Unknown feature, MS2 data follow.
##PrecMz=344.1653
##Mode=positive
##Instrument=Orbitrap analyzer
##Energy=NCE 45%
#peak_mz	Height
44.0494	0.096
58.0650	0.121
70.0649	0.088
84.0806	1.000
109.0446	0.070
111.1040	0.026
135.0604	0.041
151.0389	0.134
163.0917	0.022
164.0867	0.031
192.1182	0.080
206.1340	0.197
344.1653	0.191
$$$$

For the [M+H]+ case the neutral comes to 344.1653 - 1.0073 = 343.1580 Da.
Mass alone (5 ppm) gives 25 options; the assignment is C20H22FNO3, error -1.0 ppm, RDBE 10.
Peak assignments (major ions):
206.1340 C13H17FN+, loss of C7H6O3
192.1182 C12H15FN+, loss of C8H8O3
151.0389 C8H7O3+, loss of C12H16FN
84.0806 C5H10N+, loss of C15H13FO3; tetrahydropyridinium (piperidine type)
70.0649 C4H8N+, loss of C16H15FO3
58.0650 C3H8N+, loss of C17H15FO3
44.0494 C2H6N+, loss of C18H17FO3
These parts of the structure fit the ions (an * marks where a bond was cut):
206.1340 *CC1CN(C)CCC1c1ccc(F)cc1
192.1182 *C1CN(C)CCC1c1ccc(F)cc1
151.0389 *COc1ccc2c(c1)OCO2
70.0649 *CCN(C)C*
Identification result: N-Methylparoxetine (C20H22FNO3) with SMILES CN1CCC(c2ccc(F)cc2)C(COc2ccc3c(c2)OCO3)C1.
